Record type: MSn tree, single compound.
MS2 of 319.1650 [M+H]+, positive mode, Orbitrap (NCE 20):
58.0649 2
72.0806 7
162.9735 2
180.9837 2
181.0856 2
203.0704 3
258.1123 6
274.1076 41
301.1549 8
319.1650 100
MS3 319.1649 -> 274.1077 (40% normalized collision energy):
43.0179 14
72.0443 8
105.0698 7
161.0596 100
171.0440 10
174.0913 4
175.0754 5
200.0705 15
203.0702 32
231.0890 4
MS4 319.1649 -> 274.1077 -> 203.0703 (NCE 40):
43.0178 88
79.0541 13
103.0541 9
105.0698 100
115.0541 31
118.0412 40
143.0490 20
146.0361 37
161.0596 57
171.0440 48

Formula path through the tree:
C17H23N2O4+ -(C2H7N)-> C15H16NO4+ -(C3H5NO)-> C12H11O3+
1. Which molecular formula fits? C17H22N2O4
2. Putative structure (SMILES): COc1ccccc1C1C(C(C)=O)=C(O)C(=O)N1CCN(C)C
3. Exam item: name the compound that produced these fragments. 4-acetyl-1-[2-(dimethylamino)ethyl]-3-hydroxy-5-(2-methoxyphenyl)-1,5-dihydro-2H-pyrrol-2-one
